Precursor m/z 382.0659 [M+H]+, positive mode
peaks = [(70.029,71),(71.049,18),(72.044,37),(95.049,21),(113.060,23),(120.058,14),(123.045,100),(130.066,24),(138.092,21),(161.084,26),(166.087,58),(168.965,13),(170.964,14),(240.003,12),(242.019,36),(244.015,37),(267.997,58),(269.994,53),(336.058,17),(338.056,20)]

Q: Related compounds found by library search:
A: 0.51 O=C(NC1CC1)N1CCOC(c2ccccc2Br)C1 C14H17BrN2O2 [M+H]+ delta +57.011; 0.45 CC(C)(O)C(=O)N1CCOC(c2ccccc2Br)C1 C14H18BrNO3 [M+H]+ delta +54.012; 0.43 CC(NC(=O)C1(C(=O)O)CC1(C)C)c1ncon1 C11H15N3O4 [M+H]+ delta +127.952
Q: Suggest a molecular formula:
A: C17H20BrNO4
Q: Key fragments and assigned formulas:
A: 166.087 C9H12NO2+; 123.045 C7H7O2+; 70.029 C3H4NO+
Q: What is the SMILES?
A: O=C(O)CC1(CC(=O)N2CCOC(c3ccc(Br)cc3)C2)CC1
Q: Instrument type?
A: Bruker timsTOF Pro 2
Q: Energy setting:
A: 40 eV
Q: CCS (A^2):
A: 183.2
